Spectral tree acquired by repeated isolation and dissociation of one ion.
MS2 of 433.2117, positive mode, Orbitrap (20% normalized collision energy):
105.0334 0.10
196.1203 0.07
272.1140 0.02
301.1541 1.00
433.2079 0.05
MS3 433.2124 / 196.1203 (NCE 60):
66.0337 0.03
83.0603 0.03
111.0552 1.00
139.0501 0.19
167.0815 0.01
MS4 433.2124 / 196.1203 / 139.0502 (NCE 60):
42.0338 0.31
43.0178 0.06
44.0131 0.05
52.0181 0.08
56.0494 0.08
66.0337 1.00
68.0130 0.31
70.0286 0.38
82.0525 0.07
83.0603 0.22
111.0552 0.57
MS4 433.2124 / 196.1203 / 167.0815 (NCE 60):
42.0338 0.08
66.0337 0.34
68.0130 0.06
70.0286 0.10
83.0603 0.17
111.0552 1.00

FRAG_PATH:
C26H29N2O4+, minus C16H13O2 gives C10H16N2O2+, minus C2H5 gives C8H11N2O2+
- Ion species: [M+H]+
- Formula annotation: C26H28N2O4
- Write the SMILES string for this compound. N(C(=O)CCc1ccccc1)c1cc(OCC)c(NC(=O)c2ccccc2)cc1OCC
